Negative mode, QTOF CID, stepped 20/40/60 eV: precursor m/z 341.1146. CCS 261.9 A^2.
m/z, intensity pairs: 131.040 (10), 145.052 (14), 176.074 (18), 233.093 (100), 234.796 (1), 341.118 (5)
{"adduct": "[M-H]-", "precursor_ion": "C18H17N2O5-", "fragments": "176.074 C10H10NO2-; 131.040 C8H5NO-", "formula": "C18H18N2O5", "smiles": "COC(=O)c1ccc2c(c1)CCC(NC(=O)Cc1ccco1)C(=O)N2"}
